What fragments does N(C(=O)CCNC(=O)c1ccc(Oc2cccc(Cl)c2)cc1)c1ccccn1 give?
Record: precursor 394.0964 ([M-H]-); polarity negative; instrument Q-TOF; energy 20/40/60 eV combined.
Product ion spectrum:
> 30 %: 394.098 [C21H17ClN3O3-]	246.033 [C13H9ClNO2-]	147.056 [C8H7N2O-]	93.046 [C5H5N2-]
≤ 5 %: 300.044 [C16H11ClNO3-]	135.056 [C7H7N2O-]	119.025 [C6H3N2O-]
